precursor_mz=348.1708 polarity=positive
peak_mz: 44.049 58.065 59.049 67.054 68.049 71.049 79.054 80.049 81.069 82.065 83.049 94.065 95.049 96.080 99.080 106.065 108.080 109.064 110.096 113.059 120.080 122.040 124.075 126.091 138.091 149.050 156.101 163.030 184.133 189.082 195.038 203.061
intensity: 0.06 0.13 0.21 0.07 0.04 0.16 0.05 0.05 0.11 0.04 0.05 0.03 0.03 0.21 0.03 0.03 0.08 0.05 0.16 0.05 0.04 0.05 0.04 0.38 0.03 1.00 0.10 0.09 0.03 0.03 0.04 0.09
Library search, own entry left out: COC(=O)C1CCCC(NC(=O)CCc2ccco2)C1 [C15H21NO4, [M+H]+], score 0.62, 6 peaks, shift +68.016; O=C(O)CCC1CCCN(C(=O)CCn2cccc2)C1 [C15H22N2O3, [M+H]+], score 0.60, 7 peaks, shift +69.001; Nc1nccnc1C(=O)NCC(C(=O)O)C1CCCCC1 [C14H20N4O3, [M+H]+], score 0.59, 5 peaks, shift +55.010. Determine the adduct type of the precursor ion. [M+H]+. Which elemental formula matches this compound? C18H22FN3O3. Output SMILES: CCOCC(=O)N1CCCC(Cc2nc(-c3ccccc3F)no2)C1. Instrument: Orbitrap ID-X. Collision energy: NCE 60.
